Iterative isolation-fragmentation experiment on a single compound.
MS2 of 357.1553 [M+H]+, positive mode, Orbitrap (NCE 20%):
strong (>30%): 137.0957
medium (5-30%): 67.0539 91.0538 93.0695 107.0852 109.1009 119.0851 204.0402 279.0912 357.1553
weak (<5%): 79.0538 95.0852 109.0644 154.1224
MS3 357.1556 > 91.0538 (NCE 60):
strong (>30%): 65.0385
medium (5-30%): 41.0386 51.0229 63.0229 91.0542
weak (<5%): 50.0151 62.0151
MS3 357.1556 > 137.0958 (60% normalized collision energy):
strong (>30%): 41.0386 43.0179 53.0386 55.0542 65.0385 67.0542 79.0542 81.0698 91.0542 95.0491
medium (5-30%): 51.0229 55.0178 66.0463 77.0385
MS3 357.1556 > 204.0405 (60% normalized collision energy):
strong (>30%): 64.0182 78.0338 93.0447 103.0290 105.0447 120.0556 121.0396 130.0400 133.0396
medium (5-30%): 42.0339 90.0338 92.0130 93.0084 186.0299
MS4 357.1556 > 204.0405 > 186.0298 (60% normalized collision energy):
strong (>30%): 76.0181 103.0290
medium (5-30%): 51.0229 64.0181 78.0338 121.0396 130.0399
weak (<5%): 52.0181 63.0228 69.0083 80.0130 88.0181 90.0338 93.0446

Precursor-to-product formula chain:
C18H21N4O4+ -(C11H14N4O4)-> C7H7+
C18H21N4O4+ -(C9H8N4O3)-> C9H13O+
C18H21N4O4+ -(C9H15NO)-> C9H6N3O3+ -(H2O)-> C9H4N3O2+
{"formula": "C18H20N4O4", "smiles": "Cc1cc(C(=O)NC2C3CCOC3C23CCC3)nc2[nH]c(=O)[nH]c(=O)c12"}
